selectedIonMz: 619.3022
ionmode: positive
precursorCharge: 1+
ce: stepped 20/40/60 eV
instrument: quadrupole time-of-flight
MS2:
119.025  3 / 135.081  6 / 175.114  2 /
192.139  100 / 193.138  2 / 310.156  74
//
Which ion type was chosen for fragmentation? [2M+H]+
Mass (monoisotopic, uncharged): 309.1477
Top-ranked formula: C18H19N3O2
Give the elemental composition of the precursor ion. C36H39N6O4+
Proposed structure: COc1ccc2c(c1)C(C)CN(C(=O)c1cc(C#N)c[nH]1)CC2
Which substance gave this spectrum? 5-(8-methoxy-1-methyl-2,3,4,5-tetrahydro-1H-3-benzazepine-3-carbonyl)-1H-pyrrole-3-carbonitrile
